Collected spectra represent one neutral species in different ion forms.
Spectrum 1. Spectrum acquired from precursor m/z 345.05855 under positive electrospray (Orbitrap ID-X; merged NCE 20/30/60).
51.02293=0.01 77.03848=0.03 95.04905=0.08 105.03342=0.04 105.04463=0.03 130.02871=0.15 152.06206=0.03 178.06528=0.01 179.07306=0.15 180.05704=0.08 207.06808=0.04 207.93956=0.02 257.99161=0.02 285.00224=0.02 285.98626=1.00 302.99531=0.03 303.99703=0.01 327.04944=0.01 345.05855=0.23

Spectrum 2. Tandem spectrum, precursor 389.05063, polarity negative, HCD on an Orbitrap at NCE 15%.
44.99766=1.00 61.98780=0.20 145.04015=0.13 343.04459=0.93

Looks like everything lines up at 344.0513 from 345.05855 as [M+H]+, 344.0524 from 389.05063 as [M+HCOO]- neutral.
Formula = C17H17BrN2O
Fragments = from the [M+H]+ precursor, 285.98626 C14H9BrNO+; 207.06808 C14H9NO+; 179.07306 C13H9N+; 130.02871 C8H4NO+; 105.03342 C7H5O+
Name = 2-(4-bromophenyl)-3-propyl-2,3-dihydroquinazolin-4(1H)-one
Smiles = CCCN1C(=O)c2ccccc2NC1c1ccc(Br)cc1
